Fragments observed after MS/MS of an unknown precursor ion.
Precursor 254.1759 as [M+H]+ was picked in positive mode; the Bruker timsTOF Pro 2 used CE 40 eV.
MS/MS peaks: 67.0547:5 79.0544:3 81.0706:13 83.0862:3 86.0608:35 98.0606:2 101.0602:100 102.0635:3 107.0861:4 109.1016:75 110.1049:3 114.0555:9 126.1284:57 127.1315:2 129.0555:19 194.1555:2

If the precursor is [M+H]+, then M = 254.1759 - 1.0073 = 253.1686 Da.
Of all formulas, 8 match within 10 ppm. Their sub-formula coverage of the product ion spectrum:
C14H23NO3 +3.3 ppm, 97%
C12H25F2NS +4.1 ppm, 18%
C12H20FN5 -6.5 ppm, 48%
C8H24N5O2P +7.4 ppm, 59%
C7H20FN7O2 +9.4 ppm, 42%
Of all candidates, C14H23NO3 explains the product ions best (+3.3 ppm, RDBE 4).
Fragment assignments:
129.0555 C6H9O3+, loss of C8H15N
126.1284 C8H16N+, loss of C6H8O3
109.1016 C8H13+, loss of C6H11NO3
101.0602 C5H9O2+, loss of C9H15NO
86.0608 C4H8NO+, loss of C10H16O2
Bond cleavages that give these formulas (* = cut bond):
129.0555 *C(=O)CCCC(=O)OC
126.1284 *NC1CC12CCCCC2
109.1016 *C1CC12CCCCC2
101.0602 *CCCC(=O)OC
The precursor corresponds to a C14H23NO3 species with structure COC(=O)CCCC(=O)NC1CC12CCCCC2.
